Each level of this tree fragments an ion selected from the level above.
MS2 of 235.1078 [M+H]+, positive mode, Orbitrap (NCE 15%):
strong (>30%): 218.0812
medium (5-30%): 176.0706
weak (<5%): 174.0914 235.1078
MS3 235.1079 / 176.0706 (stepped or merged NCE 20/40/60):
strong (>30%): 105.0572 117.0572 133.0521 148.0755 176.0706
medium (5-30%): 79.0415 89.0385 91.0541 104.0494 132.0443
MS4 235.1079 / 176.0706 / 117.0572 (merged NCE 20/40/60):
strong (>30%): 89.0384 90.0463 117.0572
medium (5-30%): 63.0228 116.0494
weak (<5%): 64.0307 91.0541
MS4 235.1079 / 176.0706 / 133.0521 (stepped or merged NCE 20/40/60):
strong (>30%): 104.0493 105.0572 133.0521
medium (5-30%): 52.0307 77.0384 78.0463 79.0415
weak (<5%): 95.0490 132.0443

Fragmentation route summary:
C12H15N2O3+, minus C2H5NO gives C10H10NO2+, minus C2H3O2 gives C8H7N+
C12H15N2O3+, minus C2H5NO gives C10H10NO2+, minus C2H3O gives C8H7NO+
- Identify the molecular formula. C12H14N2O3
- What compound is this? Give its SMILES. COc1ccc2[nH]cc(CC(N)C(=O)O)c2c1
- Name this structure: 5-Methoxy-dl-tryptophan
